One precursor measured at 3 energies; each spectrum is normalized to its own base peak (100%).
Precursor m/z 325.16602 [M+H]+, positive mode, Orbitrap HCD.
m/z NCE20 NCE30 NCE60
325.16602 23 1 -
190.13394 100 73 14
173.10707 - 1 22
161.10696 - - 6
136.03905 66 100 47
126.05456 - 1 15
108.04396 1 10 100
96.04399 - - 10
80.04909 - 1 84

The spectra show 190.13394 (C11H16N3+) as the strongest signal at low energy, with 108.04396 (C6H6NO+) taking its place at high energy.
1. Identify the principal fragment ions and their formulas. 190.13394 C11H16N3+, 173.10707 C11H13N2+, 136.03905 C7H6NO2+, 108.04396 C6H6NO+, 96.04399 C5H6NO+, 80.04909 C5H6N+
2. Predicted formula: C18H20N4O2
3. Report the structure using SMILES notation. O=C(Cn1ccccc1=O)N1Cc2ncccc2N2CCCC2C1
